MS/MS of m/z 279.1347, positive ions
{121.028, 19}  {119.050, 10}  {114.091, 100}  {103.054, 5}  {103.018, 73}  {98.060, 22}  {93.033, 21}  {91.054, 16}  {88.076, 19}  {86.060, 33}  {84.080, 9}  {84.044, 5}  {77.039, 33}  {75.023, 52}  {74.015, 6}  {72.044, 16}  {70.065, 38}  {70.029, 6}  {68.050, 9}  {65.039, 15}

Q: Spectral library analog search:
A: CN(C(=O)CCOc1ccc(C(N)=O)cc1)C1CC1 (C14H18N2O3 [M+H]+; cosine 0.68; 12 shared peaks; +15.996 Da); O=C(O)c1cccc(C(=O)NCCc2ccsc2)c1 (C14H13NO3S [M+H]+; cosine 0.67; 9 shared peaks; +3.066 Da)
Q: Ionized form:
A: [M+H]+
Q: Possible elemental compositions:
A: C14H18N2O4 (+2.8 ppm), C14H18F4O (-7.0 ppm), C9H18F4N2O3 (+7.4 ppm), C14H19ClN4 (-8.6 ppm); 20 CHNOPSFCl formulas within 10 ppm
Q: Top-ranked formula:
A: C14H18N2O4
Q: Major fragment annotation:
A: 114.091 C6H12NO+; 103.018 C7H3O+; 75.023 C6H3+
Q: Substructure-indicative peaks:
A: 77.039 = phenyl
Q: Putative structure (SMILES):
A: c1(OC(C)C(=O)N2CCOCC2)ccc(C(N)=O)cc1
Q: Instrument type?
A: Bruker timsTOF Pro 2
Q: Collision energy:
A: 60 eV
Q: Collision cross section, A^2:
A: 168.9
